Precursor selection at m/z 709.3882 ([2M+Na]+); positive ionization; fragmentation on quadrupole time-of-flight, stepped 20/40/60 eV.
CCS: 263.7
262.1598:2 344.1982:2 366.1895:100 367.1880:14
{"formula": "C18H25N5O2", "precursor_ion": "C36H50N10NaO4+", "fragments": "366.1895 C18H25N5NaO2+"}
